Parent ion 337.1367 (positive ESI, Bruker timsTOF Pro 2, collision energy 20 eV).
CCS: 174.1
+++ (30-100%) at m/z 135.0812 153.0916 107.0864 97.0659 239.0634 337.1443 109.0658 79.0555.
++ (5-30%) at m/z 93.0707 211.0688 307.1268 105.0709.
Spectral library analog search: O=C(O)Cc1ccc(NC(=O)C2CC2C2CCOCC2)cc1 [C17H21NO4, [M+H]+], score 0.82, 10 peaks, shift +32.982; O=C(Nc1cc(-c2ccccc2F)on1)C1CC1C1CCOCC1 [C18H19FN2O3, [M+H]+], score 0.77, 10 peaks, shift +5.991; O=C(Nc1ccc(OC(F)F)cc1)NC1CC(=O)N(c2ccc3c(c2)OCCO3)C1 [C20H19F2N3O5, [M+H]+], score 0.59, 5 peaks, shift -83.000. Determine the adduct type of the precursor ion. [M+H]+. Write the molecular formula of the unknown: C17H18F2N2O3. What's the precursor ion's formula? C17H19F2N2O3+. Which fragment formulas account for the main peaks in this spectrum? 307.1268 C16H17F2N2O2+; 239.0634 C11H9F2N2O2+; 211.0688 C10H9F2N2O+; 153.0916 C9H13O2+; 97.0659 C6H9O+. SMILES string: C1(C2CCOCC2)CC1C(=O)N1CC(=O)Nc2cc(F)c(F)cc21.
